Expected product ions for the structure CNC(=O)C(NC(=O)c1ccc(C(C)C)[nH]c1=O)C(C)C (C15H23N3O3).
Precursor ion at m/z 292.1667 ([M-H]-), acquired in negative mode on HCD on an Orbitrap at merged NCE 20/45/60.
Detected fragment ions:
Peak m/z  rel_int  annotation
41.998  33  CNO-
94.030  48  C5H4NO-
108.045  37  C6H6NO-
112.028  66  C4H4N2O2-
116.072  271
129.103  45  C6H13N2O-
135.069  38  C8H9NO-
136.077  93  C8H10NO-
145.077  36  C9H9N2-
155.083  22  C7H11N2O2-
159.056  36  C9H7N2O-
161.072  34  C9H9N2O-
174.080  274  C10H10N2O-
193.098  63  C10H13N2O2-
217.135  29  C13H17N2O-
231.101  57
292.167  999  C15H22N3O3-
